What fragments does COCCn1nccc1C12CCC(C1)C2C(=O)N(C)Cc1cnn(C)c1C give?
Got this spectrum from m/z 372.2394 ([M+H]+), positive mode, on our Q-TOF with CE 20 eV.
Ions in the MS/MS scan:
| Product m/z | rel. int. (%) | label |
| ----- | ----- | ----- |
| 109.076 | 100.0 | C6H9N2+ |
| 191.118 | 2.9 | C11H15N2O+ |
| 233.129 | 44.3 | C13H17N2O2+ |
| 276.171 | 9.8 | C15H22N3O2+ |
| 372.240 | 75.6 | C20H30N5O2+ |
Ion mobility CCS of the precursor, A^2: 192.5
